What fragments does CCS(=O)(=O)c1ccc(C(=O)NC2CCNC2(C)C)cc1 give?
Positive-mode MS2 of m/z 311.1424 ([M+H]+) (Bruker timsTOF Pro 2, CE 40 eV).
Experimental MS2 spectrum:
ms2 = [(81.0702, 2), (98.0969, 5), (121.0291, 30), (168.9961, 3), (197.0274, 100), (214.0539, 3), (266.0852, 3), (294.1172, 11)]
